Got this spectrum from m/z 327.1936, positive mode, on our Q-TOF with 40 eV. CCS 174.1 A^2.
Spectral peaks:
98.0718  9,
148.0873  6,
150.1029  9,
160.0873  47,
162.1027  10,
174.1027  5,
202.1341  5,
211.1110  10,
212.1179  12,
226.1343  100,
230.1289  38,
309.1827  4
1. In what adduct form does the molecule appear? [M+H]+
2. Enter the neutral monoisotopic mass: 326.1855
3. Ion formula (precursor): C17H23N6O+
4. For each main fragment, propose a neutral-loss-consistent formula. 230.1289 C13H16N3O+; 226.1343 C14H16N3+; 212.1179 C13H14N3+; 162.1027 C9H12N3+; 160.0873 C9H10N3+
5. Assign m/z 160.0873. C9H10N3+
6. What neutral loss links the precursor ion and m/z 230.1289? C4H7N3
7. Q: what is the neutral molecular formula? C17H22N6O
8. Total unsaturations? 10
9. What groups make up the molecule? alcohol, nitrile, pyridine, piperidine
10. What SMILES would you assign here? Cc1cc(C)c(C#N)c(N2CCCC(O)(Cc3nncn3C)C2)n1
11. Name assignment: 2-{3-hydroxy-3-[(4-methyl-4H-1,2,4-triazol-3-yl)methyl]piperidin-1-yl}-4,6-dimethylpyridine-3-carbonitrile
